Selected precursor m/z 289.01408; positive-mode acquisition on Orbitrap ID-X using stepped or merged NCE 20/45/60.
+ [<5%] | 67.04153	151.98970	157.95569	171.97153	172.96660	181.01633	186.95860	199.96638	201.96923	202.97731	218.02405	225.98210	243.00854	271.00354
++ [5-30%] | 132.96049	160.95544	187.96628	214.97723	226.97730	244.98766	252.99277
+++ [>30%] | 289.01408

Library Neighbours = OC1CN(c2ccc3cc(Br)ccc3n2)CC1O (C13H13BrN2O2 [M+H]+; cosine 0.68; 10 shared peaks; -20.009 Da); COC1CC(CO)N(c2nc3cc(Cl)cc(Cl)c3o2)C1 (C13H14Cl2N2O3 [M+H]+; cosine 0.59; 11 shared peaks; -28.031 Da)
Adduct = [M+H]+
Neutral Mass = 288.0068
Formula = C11H10Cl2N2O3
Smiles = OC1CN(c2nc3cc(Cl)cc(Cl)c3o2)CC1O
